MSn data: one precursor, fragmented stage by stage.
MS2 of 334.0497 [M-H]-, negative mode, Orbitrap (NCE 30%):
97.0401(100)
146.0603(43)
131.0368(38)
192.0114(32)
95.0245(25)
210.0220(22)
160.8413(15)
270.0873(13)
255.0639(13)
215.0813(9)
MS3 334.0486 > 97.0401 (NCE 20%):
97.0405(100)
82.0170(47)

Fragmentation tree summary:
C14H12N3O5S- -(C10H7NO4S)-> C4H5N2O-
Assigned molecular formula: C14H13N3O5S
Top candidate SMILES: Cc1cc(NC(=O)C2=C(O)c3ccccc3S(=O)(=O)N2C)no1
Name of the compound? isoxicam
